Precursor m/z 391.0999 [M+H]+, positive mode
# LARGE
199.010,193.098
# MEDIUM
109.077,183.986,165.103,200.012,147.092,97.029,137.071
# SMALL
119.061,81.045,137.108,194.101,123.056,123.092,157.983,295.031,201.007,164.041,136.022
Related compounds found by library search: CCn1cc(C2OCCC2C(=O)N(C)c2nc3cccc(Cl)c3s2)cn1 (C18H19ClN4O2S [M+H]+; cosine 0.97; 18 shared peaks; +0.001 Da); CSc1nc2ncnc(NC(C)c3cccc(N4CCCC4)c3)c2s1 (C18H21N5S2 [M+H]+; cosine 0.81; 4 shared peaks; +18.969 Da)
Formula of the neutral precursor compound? C18H19ClN4O2S
Annotated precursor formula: C18H20ClN4O2S+
What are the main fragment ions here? 199.010 C8H8ClN2S+, 193.098 C10H13N2O2+, 183.986 C10H2NOS+, 165.103 C9H13N2O+, 109.077 C6H9N2+
Rings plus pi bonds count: 11
What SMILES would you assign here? CCn1cc(C2OCCC2C(=O)N(C)c2nc3c(Cl)cccc3s2)cn1
MS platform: Bruker timsTOF Pro 2
Energy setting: stepped 20/40/60 eV
CCS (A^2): 189.5
